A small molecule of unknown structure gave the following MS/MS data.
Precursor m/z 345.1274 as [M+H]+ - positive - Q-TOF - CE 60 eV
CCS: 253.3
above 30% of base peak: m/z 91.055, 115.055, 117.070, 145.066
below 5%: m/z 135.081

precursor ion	C18H21N2O3S+
fragments	117.070 C9H9+; 115.055 C9H7+; 91.055 C7H7+
diagnostic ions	91.055 = benzyl/tropylium
formula	C18H20N2O3S
rdbe	10
smiles	Cc1ccc(NS(C)(=O)=O)c(NC(=O)c2cccc3c2CCC3)c1
